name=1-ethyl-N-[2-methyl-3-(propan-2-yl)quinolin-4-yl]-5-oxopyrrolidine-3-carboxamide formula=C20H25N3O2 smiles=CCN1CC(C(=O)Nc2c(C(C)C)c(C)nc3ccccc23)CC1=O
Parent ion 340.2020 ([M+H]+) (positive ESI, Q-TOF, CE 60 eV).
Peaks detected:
m/e:
84.046, 158.086, 172.078, 185.108, 186.106, 197.108, 201.140, 209.108, 223.123
rel_int:
7, 30, 19, 100, 59, 9, 58, 10, 4
label:
C4H6NO+, C10H10N2+, -, C12H13N2+, -, C13H13N2+, C13H17N2+, C14H13N2+, C15H15N2+
CCS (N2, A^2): 182.4
